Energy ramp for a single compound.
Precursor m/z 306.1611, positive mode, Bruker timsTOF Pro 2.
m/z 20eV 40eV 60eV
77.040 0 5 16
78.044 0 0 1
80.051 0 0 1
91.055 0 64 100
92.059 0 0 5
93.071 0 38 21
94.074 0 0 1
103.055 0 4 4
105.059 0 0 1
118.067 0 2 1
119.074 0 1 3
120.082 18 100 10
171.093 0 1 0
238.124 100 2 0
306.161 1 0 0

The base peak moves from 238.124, C16H16NO+, at the lowest energy to 91.055, C7H7+, at the highest.
1. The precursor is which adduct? [M+H]+
2. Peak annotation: 238.124 C16H16NO+, 120.082 C8H10N+, 93.071 C7H9+, 91.055 C7H7+, 77.040 C6H5+
3. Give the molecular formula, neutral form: C19H19N3O
4. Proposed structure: O=C(Cc1ccccc1)NCc1ccc(Cn2cccn2)cc1
